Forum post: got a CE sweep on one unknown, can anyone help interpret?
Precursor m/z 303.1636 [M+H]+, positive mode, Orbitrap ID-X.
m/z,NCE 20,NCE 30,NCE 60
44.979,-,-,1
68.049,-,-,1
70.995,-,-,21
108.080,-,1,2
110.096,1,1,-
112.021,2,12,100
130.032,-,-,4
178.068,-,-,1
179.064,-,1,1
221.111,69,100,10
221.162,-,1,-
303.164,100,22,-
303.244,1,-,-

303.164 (C16H23N4S+) rules the low-energy spectrum, and 112.021 (C5H6NS+) rules the high-energy one.
1. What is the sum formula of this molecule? C16H22N4S
2. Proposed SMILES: Cc1cnn(C2CC3CCC(C2)N3Cc2csc(C)n2)c1
